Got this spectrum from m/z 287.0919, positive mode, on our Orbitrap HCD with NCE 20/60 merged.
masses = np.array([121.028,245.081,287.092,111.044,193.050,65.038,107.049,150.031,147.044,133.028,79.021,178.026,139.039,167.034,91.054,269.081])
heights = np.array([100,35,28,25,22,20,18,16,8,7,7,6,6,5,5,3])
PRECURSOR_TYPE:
[M+H]+
Elemental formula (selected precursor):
C16H15O5+
Which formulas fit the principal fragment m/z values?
245.081 C14H13O4+, 193.050 C10H9O4+, 150.031 C8H6O3+, 147.044 C9H7O2+, 121.028 C7H5O2+, 111.044 C6H7O2+, 107.049 C7H7O+, 65.038 C5H5+
Predicted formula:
C16H14O5
Equivalents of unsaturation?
10
Biosynthetic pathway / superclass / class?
Shikimates and Phenylpropanoids; Flavonoids
Groups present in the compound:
ketone, phenol, methoxy, benzene ring
Connectivity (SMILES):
COc1c(C=CC(=O)c2ccc(O)cc2)ccc(O)c1O
Proposed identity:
Licochalcone B
Which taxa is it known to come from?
Glycyrrhiza inflata, Glycyrrhiza uralensis, Glycyrrhiza glabra and others
